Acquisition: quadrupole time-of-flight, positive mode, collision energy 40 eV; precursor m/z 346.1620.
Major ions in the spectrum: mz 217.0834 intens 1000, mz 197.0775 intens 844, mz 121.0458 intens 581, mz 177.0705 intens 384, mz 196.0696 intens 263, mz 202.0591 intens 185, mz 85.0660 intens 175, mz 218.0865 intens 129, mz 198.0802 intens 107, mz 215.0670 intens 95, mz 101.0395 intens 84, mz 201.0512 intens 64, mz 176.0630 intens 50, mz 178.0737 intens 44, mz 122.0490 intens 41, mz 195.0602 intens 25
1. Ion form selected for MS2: [M+H]+
2. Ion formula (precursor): C20H22F2NO2+
3. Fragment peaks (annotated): 217.0834 C14H11F2+, 215.0670 C14H9F2+, 177.0705 C11H10FO+, 176.0630 C11H9FO+, 85.0660 C5H9O+
4. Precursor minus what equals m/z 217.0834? C6H11NO2
5. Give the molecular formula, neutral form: C20H21F2NO2
6. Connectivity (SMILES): O=C(NC(Cc1cccc(F)c1)c1cccc(F)c1)C1CCOCC1
